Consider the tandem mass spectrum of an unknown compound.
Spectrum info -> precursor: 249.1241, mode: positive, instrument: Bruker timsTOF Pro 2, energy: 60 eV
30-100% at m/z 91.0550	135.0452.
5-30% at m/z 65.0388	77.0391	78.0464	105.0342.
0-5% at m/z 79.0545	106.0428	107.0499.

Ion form [M+H]+; neutral M computed as 249.1241 - 1.0073 = 248.1168.
There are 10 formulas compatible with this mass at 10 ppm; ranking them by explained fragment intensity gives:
C13H16N2O3 +2.9 ppm, 100%
C7H17N6O2P +7.1 ppm, 97%
C8H17ClN6O +6.4 ppm, 65%
C11H13FN6 -7.0 ppm, 48%
The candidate C13H16N2O3 wins on explained fragment intensity; error +2.9 ppm, RDBE 7.
Fragment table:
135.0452 C8H7O2+, loss of C5H10N2O
105.0342 C7H5O+, loss of C6H12N2O2
91.0550 C7H7+, loss of C6H10N2O3; benzyl/tropylium
78.0464 C6H6+, loss of C7H11N2O3
77.0391 C6H5+, loss of C7H12N2O3; phenyl
Output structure COc1cccc(CNc2cc(C)on2)c1OC, formula C13H16N2O3.
